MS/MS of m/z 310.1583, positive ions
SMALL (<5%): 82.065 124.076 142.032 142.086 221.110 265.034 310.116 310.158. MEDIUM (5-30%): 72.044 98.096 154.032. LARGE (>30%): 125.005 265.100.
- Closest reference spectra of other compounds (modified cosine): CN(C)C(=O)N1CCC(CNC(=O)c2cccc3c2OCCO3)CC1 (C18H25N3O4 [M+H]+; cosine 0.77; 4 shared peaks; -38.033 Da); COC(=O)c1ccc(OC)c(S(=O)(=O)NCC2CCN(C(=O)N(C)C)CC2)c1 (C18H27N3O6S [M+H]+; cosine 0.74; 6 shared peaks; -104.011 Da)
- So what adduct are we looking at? [M+H]+
- Formulas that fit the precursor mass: C15H23N3O2S (-0.2 ppm), C15H20F5N (-1.8 ppm), C12H21F2N3O4 (+3.3 ppm); 13 CHNOPSFCl formulas within 5 ppm
- Proposed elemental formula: C15H23N3O2S
- In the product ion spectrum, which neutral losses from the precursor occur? C2H7N (dimethylamine or ethylamine) to 265.100
- RDBE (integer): 6
- What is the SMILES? Cc1csc(C(=O)NCC2CCN(C(=O)N(C)C)CC2)c1
- Instrument: Orbitrap ID-X
- Which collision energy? NCE 30%
